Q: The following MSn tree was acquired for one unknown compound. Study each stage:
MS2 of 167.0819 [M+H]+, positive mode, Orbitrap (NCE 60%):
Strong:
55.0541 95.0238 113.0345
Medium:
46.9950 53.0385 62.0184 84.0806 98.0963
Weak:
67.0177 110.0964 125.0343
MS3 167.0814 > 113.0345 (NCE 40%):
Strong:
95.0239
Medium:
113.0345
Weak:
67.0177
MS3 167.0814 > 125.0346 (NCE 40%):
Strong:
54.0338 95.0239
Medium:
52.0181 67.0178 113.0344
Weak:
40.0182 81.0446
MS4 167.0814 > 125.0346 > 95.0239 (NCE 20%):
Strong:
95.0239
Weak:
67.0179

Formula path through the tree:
C8H11N2O2+ -(C4H6)-> C4H5N2O2+
C8H11N2O2+ -(C3H6)-> C5H5N2O2+ -(CH2O)-> C4H3N2O+
Formula	C8H10N2O2
Smiles	O=C(O)c1ccnn1CC1CC1
Name	1-(cyclopropylmethyl)-1H-pyrazole-5-carboxylic acid
